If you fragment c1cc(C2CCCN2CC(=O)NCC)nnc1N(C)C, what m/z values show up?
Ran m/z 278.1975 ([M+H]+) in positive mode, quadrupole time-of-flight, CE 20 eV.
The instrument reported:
115.0870	3	C5H11N2O+
124.0872	2	C6H10N3+
155.1183	8	C8H15N2O+
164.1189	15	C9H14N3+
176.1188	13	C10H14N3+
177.1164	4
205.1456	100	C11H17N4+
233.1407	2	C12H17N4O+
278.1984	11	C14H24N5O+
CCS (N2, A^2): 167.3
